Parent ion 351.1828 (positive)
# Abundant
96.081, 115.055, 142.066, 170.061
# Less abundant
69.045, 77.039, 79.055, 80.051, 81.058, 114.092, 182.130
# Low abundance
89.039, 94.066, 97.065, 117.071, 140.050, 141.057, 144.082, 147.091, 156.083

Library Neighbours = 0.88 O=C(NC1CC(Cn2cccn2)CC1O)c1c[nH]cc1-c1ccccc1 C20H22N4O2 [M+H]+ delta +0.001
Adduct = [M+H]+
Neutral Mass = 350.1743
Formula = C20H22N4O2
Smiles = O=C(NC1CC(Cn2ccnc2)CC1O)c1[nH]ccc1-c1ccccc1
Name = rac-N-[(1R,2R)-2-hydroxy-4-[(1H-imidazol-1-yl)methyl]cyclopentyl]-3-phenyl-1H-pyrrole-2-carboxamide
Instrument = Bruker timsTOF Pro 2
Collision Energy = 60 eV
Ccs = 190.0
